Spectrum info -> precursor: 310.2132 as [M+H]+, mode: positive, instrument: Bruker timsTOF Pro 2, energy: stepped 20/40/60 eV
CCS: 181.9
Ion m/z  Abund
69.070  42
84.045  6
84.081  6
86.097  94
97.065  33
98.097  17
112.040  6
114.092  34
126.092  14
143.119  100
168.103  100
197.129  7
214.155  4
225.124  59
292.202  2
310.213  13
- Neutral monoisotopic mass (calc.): 309.2052
- Which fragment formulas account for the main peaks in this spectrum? 168.103 C9H14NO2+; 143.119 C7H15N2O+; 86.097 C5H12N+
- The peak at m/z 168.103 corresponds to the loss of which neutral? C7H14N2O
- Class-specific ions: 84.081 = tetrahydropyridinium (piperidine type)
- So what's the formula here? C16H27N3O3
- Structure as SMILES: O=C(CCNC(=O)C1CCCC1)NCC(=O)N1CCCCC1
